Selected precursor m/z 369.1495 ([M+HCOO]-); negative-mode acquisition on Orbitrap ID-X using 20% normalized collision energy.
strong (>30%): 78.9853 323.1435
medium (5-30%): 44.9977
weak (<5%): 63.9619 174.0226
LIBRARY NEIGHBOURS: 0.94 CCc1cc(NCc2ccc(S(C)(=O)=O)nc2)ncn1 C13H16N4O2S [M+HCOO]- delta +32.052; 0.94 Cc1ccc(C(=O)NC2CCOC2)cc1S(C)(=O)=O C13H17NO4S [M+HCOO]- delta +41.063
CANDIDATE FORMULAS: C16H24N2O3S (+1.6 ppm), C14H26FO5P (+3.4 ppm), C21H21FO2 (-3.9 ppm), C13H23ClF2N4O (-4.8 ppm); 23 CHNOPSFCl formulas within 5 ppm
FORMULA: C16H24N2O3S
NEUTRAL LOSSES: CH2O2 (formic acid from the adduct) to 323.1435
GROUPS: sulfone; urea; benzene ring; pyrrolidine
SMILES: CC(C)(C)c1ccc(NC(=O)N2CCC(S(C)(=O)=O)C2)cc1
